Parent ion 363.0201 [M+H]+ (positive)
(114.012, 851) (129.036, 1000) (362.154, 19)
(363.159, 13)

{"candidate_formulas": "C12H10O13 (+1.9 ppm), C12H9F3N4O2S2 (+2.5 ppm), C10F6N8O (+8.0 ppm); 173 CHNOPSFCl formulas within 10 ppm", "formula": "C12H9F3N4O2S2", "groups": "nitrile, sulfonamide, thioether, benzene ring, pyrazole, trifluoromethyl", "smiles": "c1cc(C#N)c(C(F)(F)F)cc1S(=O)(=O)Nc1n[nH]cc1SC", "name": "4-cyano-N-[4-(methylsulfanyl)-1H-pyrazol-3-yl]-3-(trifluoromethyl)benzene-1-sulfonamide", "instrument": "Bruker timsTOF Pro 2", "collision_energy": "stepped 20/40/60 eV", "ccs": "178.6"}
